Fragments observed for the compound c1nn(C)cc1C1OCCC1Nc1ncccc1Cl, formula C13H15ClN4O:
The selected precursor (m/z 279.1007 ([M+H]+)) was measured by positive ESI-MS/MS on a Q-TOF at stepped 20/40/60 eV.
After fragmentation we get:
big peaks [>30%] at m/z 249.091 [C12H14ClN4+], 261.091 [C13H14ClN4+], 279.101 [C13H16ClN4O+].
mid-size peaks [5-30%] at m/z 95.061 [C5H7N2+], 111.996 [C5H3ClN+], 133.077, 151.088, 197.049 [C9H10ClN2O+].
